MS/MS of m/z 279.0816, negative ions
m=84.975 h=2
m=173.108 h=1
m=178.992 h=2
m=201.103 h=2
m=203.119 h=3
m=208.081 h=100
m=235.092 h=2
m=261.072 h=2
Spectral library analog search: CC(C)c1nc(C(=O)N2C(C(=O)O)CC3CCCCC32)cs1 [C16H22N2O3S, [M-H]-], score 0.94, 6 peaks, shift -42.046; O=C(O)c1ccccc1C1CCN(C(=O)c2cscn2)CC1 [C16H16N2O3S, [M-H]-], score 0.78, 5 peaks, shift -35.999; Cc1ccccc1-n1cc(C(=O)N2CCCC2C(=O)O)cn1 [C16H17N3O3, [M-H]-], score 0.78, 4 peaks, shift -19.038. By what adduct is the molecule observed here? [M-H]-. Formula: C13H16N2O3S. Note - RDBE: 7. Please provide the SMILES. O=C(O)C1CC2CCCCC2N1C(=O)c1cscn1. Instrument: Bruker timsTOF Pro 2. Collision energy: 40 eV. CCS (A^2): 164.4.
